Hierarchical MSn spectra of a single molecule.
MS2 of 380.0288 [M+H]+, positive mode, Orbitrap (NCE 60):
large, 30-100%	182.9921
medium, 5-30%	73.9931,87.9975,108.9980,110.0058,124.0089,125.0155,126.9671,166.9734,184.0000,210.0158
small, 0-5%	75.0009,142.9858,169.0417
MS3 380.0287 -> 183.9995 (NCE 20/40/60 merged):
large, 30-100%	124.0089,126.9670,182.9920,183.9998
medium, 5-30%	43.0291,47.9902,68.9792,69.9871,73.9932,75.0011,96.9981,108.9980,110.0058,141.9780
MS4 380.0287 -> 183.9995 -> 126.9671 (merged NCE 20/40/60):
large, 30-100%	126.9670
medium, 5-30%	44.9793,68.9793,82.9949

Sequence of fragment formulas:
C16H15ClN3O2S2+ -(C10H9ClO2)-> C6H6N3S2+ -(CH3N3)-> C5H3S2+
Molecular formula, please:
C16H14ClN3O2S2
Elucidated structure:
Cc1cc(Cl)ccc1OC(C)C(=O)Nc1nnc(-c2cccs2)s1
